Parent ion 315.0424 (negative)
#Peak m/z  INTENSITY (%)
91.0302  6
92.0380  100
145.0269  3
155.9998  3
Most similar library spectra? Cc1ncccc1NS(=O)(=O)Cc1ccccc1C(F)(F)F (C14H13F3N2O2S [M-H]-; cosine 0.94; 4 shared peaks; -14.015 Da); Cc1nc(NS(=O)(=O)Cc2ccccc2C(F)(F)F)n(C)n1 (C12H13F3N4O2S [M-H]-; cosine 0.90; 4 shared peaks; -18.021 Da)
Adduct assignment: [M-H]-
Formula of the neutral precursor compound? C13H11F3N2O2S
RDB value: 8
Annotation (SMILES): O=S(=O)(Cc1ccccc1C(F)(F)F)Nc1ccncc1
Name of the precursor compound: N-(pyridin-4-yl)-1-[2-(trifluoromethyl)phenyl]methanesulfonamide
Instrument: Bruker timsTOF Pro 2
Energy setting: 40 eV
Collision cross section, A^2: 160.9
